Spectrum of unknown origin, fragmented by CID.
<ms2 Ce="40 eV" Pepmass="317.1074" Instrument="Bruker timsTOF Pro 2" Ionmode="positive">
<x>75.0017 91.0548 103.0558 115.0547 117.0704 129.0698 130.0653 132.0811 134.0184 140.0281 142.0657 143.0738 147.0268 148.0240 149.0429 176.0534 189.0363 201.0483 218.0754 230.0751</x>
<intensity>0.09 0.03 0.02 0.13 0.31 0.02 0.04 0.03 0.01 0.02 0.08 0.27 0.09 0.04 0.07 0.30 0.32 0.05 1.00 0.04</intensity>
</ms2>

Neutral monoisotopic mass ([M+H]+): 317.1074 - 1.0073 = 316.1001 Da
With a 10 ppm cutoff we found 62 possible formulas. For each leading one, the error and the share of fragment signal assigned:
C12H17FN4O3S -1.3 ppm, 93%
C15H16N4O2S +2.3 ppm, 95%
C12H14F2N4O4 +5.7 ppm, 78%
C8H19ClFN6O2P +6.8 ppm, 78%
With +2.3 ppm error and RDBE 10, C15H16N4O2S fits the fragments better than the alternatives.
Fragment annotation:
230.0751 C12H12N3S+, loss of C3H5NO2
218.0754 C11H12N3S+, loss of C4H5NO2
201.0483 C11H9N2S+, loss of C4H8N2O2
117.0704 C9H9+, loss of C6H8N4O2S
115.0547 C9H7+, loss of C6H10N4O2S
91.0548 C7H7+, loss of C8H10N4O2S
Portions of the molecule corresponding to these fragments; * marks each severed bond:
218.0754 *Nc1nnc(C2(c3ccccc3)CC2)s1
201.0483 *c1nnc(C2(c3ccccc3)CC2)s1
117.0704 *C1(c2ccccc2)CC1
115.0547 *C1(c2ccccc2)CC1
Formula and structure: C15H16N4O2S; s1c(NC(=O)CNC(C)=O)nnc1C1(c2ccccc2)CC1
